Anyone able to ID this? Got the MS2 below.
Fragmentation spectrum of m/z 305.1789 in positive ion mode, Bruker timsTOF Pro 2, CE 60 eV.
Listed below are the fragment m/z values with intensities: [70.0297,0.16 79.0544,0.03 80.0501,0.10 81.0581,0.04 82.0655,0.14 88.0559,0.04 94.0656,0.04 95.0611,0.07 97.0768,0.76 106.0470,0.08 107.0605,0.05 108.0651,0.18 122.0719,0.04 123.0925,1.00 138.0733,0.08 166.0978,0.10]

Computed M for [M+H]+: 305.1789 - 1.0073 = 304.1716
Tolerance 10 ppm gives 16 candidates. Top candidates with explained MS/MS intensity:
C14H26FN2O2P +0.1 ppm, 91%
C13H22F2N4O2 +1.8 ppm, 100%
C16H21FN4O +5.5 ppm, 91%
m/z 106.0470 fits C13H22F2N4O2 (as C4H6F2N+) and rules out C16H21FN4O.
The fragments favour C13H22F2N4O2 (+1.8 ppm; RDBE 4).
Product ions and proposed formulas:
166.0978 C8H12N3O+, loss of C5H11F2NO
138.0733 C5H10F2NO+, loss of C8H13N3O
107.0605 C6H7N2+, loss of C7H16F2N2O2
106.0470 C4H6F2N+, loss of C9H17N3O2
97.0768 C5H9N2+, loss of C8H14F2N2O2
88.0559 C4H7FN+, loss of C9H16FN3O2
70.0297 C3H4NO+, loss of C10H19F2N3O
Suggested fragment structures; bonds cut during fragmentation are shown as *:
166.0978 *C(=O)NC(C)c1cn(C)nc1C
138.0733 *N(CCOC)CC(F)F
106.0470 *CCN(*)CC(F)F
97.0768 *c1cn(C)nc1C
Conclusion: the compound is COCCN(CC(F)F)C(=O)NC(C)c1cn(C)nc1C, formula C13H22F2N4O2.
Isomeric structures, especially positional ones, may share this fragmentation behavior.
